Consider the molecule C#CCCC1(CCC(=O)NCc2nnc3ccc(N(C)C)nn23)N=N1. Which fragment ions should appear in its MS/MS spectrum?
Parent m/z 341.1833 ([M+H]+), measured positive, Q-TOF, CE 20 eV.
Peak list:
above 30% of base peak:
176.094 [C8H10N5+] 193.120 [C8H13N6+]
5-30%:
313.178 [C16H21N6O+]
below 5%:
164.094 [C7H10N5+] 219.099 [C9H11N6O+]
CCS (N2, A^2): 178.8
